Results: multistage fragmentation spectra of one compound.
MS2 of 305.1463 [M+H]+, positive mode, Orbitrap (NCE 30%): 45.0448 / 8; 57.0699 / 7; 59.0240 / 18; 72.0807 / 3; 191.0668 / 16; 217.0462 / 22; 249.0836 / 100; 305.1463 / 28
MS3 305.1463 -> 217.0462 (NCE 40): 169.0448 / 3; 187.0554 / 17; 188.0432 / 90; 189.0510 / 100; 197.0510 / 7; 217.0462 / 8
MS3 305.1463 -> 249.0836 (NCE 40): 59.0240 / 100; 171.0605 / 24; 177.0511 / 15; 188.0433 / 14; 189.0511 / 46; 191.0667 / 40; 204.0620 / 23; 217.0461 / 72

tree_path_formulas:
C17H19F2N2O+ -(C4H12N2)-> C13H7F2O+
C17H19F2N2O+ -(C4H8)-> C13H11F2N2O+
Q: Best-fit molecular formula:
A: C17H18F2N2O
Q: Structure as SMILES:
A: CCCCNNC(=O)c1ccc(-c2cccc(F)c2F)cc1
